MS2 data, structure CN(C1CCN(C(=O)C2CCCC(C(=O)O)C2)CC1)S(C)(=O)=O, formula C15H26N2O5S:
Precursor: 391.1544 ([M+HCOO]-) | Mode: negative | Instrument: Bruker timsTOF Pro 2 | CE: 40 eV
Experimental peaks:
78.987   7 = CH3O2S-;
108.013   26 = C2H6NO2S-;
109.066   6 = C7H9O-;
153.056   4 = C8H9O3-;
236.129   13 = C13H18NO3-;
267.172   52 = C14H23N2O3-;
345.150   100 = C15H25N2O5S-
CCS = 190.3
